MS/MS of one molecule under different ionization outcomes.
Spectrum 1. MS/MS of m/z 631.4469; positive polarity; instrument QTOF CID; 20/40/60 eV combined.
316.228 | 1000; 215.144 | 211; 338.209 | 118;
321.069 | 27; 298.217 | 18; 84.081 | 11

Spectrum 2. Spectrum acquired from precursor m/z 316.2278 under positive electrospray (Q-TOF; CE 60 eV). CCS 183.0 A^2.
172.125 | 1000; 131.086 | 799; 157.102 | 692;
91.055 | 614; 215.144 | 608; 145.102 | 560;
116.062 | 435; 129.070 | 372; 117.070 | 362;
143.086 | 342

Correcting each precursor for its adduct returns 315.2198 from 631.4469 as [2M+H]+, 315.2205 from 316.2278 as [M+H]+.
- Top-ranked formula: C20H29NO2
- Assign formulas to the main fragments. from the [2M+H]+ precursor, 316.228 C20H30NO2+, 215.144 C15H19O+
- Predicted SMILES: CC1(C)CCC(C)(C)c2cc(C(=O)N3CCCC(O)C3)ccc21
